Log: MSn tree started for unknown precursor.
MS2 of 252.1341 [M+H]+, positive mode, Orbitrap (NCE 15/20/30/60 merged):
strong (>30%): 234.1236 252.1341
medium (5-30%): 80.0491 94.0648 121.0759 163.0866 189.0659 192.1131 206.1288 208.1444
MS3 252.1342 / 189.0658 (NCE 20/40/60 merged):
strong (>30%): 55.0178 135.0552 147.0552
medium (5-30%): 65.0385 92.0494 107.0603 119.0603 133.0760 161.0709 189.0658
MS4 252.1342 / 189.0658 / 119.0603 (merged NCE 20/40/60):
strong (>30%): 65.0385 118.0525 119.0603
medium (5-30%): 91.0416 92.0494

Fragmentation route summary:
C12H18N3O3+, minus C2H9NO gives C10H9N2O2+, minus C3H2O2 gives C7H7N2+
- Which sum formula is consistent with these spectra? C12H17N3O3
- SMILES: CCN1C(=O)CCC(C(=O)O)C1c1cnn(C)c1
